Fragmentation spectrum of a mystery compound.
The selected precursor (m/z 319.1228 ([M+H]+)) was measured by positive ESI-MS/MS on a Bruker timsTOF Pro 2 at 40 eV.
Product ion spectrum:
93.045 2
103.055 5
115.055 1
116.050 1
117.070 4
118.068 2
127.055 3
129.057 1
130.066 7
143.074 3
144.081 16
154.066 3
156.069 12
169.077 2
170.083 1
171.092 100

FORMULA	C15H18N4O2S
NAME	3-cyano-N-{1-[3-(1H-pyrazol-1-yl)phenyl]ethyl}propane-1-sulfonamide
SMILES	c1ccc(-n2cccn2)cc1C(C)NS(=O)(=O)CCCC#N
